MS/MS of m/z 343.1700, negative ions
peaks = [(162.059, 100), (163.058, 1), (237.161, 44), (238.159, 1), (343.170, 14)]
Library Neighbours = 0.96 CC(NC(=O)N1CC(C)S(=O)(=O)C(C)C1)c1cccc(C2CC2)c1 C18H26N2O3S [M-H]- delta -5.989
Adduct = [M-H]-
Neutral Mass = 344.1770
Formula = C16H28N2O4S
Fragments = 237.161 C13H21N2O2-; 162.059 C6H12NO2S-
Smiles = CC1CN(C(=O)NC2CCOC3(CCCC3)C2)CC(C)S1(=O)=O
Instrument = Bruker timsTOF Pro 2
Collision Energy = 20 eV
Ccs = 185.9
